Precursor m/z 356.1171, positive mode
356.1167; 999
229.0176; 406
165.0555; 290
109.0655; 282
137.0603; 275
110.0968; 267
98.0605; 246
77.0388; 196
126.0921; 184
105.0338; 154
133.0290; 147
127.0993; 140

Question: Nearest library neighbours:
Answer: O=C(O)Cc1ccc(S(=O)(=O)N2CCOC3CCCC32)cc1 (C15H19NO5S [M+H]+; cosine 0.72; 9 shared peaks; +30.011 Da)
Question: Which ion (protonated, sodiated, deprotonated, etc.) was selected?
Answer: [M+H]+
Question: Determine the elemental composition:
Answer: C16H21NO6S
Question: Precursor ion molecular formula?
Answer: C16H22NO6S+
Question: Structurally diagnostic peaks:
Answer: 77.0388 = phenyl
Question: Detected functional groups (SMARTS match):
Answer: carboxylic acid, methoxy, sulfonamide, benzene ring, morpholine
Question: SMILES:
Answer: COc1ccc(S(=O)(=O)N2CCOC3CCCC32)cc1CC(=O)O
Question: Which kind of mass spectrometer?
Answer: Bruker timsTOF Pro 2
Question: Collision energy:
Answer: stepped 20/40/60 eV
Question: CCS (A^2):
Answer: 174.9
